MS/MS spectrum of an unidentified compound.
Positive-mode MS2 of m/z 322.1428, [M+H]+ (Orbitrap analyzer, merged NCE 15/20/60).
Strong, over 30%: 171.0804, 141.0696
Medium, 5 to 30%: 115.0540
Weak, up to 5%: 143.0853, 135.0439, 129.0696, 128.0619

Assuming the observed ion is [M+H]+, M is 322.1428 - 1.0073 = 321.1355 Da.
Mass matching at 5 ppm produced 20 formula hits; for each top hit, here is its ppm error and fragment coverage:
C14H20N5O2P +0.2 ppm, 100%
C13H16FN7O2 +1.8 ppm, 100%
C20H19NO3 -3.0 ppm, 100%
Rather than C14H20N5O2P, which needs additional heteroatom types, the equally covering C20H19NO3 is selected (-3.0 ppm, RDBE 12).
Major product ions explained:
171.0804 C12H11O+, loss of C8H9NO2
143.0853 C11H11+, loss of C9H9NO3
141.0696 C11H9+, loss of C9H11NO3
115.0540 C9H7+, loss of C11H13NO3
Candidate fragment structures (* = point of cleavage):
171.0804 *Cc1c(OC)ccc2ccccc12
143.0853 *Cc1c(*)ccc2ccccc12
141.0696 *Cc1c(*)ccc2ccccc12
Answer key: 1-(1,3-benzodioxol-5-yl)-N-[(2-methoxynaphthalen-1-yl)methyl]methanamine (C20H19NO3); SMILES C(NCc1ccc2c(c1)OCO2)c1c(OC)ccc2ccccc12
